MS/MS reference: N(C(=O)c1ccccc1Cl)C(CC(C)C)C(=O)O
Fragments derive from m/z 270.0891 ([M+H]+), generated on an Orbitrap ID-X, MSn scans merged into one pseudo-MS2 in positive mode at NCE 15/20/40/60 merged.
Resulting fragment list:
#Peak m/z,Height
74.0150,8
75.0228,61
84.9839,5
86.0960,4
93.0334,5
110.9995,14
129.0100,21
138.9944,100
139.0056,42
224.0835,34
